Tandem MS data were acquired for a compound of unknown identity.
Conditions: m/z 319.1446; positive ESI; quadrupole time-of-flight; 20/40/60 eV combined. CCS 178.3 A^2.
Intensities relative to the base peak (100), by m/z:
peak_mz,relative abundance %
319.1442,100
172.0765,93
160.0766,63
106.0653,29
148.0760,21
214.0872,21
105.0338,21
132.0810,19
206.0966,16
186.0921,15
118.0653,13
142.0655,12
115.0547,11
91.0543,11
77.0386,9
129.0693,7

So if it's [M+H-CH3OH]+, the molecule itself is 319.1446 + 31.0189 = 350.1635 Da.
Even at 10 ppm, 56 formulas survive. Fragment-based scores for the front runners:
C12H24FN6O3P +1.1 ppm, 100%
C21H22N2O3 +1.4 ppm, 100%
C11H20F2N8O3 +2.6 ppm, 97%
C15H23N6O2P +4.4 ppm, 100%
C14H19FN8O2 +5.8 ppm, 100%
Parsimony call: C21H22N2O3 (+1.4 ppm, RDBE 12) beats C15H23N6O2P, which covers the fragments equally but needs more heteroatom kinds.
My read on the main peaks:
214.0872 C13H12NO2+, loss of C7H7N
172.0765 C11H10NO+, loss of C9H9NO
160.0766 C10H10NO+, loss of C10H9NO
148.0760 C9H10NO+, loss of C11H9NO
106.0653 C7H8N+, loss of C13H11NO2
Solution: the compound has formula C21H22N2O3 and SMILES COCc1ccccc1NC(=O)CCCc1ncc(-c2ccccc2)o1.
